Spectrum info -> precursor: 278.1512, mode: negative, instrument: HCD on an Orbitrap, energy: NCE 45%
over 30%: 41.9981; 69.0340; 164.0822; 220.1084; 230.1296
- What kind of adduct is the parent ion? [M-H]-
- Formulas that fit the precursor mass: C14H21N3O3 (+0.7 ppm), C12H23F2N3S (+1.4 ppm), C11H22FN3O4 (-3.4 ppm), C8H22N7O2P (+4.4 ppm); 5 CHNOPSFCl formulas within 5 ppm
- What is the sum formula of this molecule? C14H21N3O3
- Structure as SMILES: CN(C)c1ccc(C(=O)NCC2(O)CCOCC2)cn1
